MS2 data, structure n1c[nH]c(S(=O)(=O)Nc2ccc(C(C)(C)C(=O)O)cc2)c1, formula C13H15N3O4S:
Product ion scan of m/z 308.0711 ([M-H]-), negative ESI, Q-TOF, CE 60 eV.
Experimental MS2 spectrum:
65.015 2
66.023 5
67.031 100
82.018 15
83.026 6
130.991 16
Ion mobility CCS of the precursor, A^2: 160.0
